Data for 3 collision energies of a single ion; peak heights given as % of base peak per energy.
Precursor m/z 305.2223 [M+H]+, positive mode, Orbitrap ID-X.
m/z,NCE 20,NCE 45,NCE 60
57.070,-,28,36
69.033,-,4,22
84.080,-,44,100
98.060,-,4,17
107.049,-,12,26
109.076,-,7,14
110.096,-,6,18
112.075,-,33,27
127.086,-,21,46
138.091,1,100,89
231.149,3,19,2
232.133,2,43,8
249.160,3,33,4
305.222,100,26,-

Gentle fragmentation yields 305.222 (C18H29N2O2+) as the main ion, while stronger fragmentation makes 84.080 (C5H10N+) the main ion.
{"formula": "C18H28N2O2", "smiles": "CC(C)(C)NC(=O)C1CCN(CCCOc2ccccc2)C1", "name": "N-tert-butyl-1-(3-phenoxypropyl)pyrrolidine-3-carboxamide"}
